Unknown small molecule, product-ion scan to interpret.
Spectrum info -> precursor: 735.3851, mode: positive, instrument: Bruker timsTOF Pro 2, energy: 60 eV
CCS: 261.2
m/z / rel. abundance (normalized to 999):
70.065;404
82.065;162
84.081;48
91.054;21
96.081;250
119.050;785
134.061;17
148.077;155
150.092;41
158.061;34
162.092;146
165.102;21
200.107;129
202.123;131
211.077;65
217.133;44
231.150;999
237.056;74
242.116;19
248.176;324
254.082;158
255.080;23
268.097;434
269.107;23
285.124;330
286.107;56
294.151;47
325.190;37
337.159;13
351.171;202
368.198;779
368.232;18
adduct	[2M+H]+
neutral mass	367.1896
fragments	368.198 C21H26N3O3+, 231.150 C14H19N2O+, 119.050 C8H7O+
formula	C21H25N3O3
groups	amide; secondary amine; benzene ring; piperidine
smiles	CNC1CCN(C(=O)c2cccc(COc3ccccc3C(N)=O)c2)CC1
name	2-({3-[4-(methylamino)piperidine-1-carbonyl]phenyl}methoxy)benzamide
